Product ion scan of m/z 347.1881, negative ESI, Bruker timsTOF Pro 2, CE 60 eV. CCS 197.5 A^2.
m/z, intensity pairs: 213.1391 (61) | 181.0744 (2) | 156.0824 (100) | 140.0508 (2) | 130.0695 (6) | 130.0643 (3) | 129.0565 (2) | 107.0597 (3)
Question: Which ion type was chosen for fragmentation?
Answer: [M-H]-
Question: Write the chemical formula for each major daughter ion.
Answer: 213.1391 C14H17N2-, 156.0824 C11H10N-, 107.0597 C6H7N2-
Question: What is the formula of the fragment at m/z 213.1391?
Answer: C14H17N2-
Question: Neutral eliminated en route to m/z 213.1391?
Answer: C7H6N2O
Question: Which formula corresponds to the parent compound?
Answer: C21H24N4O
Question: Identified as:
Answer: 3-(1-{1H,4H,5H,6H-cyclopenta[c]pyrazole-3-carbonyl}piperidin-4-yl)-6-methyl-1H-indole
Question: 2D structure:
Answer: Cc1ccc2c(C3CCN(C(=O)c4n[nH]c5c4CCC5)CC3)c[nH]c2c1
